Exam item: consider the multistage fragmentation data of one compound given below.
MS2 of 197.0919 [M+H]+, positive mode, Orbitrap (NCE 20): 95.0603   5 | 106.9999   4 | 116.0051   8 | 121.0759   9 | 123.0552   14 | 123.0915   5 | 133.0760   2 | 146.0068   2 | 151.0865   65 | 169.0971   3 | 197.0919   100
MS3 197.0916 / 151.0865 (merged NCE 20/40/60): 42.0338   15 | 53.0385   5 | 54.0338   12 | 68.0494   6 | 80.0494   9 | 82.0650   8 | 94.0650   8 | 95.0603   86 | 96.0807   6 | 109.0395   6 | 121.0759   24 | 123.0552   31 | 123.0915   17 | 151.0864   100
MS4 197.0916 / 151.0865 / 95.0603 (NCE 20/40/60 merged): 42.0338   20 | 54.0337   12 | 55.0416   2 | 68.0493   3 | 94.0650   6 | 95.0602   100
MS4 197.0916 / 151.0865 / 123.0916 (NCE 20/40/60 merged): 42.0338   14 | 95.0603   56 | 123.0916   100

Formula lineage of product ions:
C9H13N2O3+, minus CH2O2 gives C8H11N2O+, minus C3H4O gives C5H7N2+
C9H13N2O3+, minus CH2O2 gives C8H11N2O+, minus CO gives C7H11N2+
Question: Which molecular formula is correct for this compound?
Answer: C9H12N2O3
Question: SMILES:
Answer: Cn1cc(C2CCOC2C(=O)O)cn1
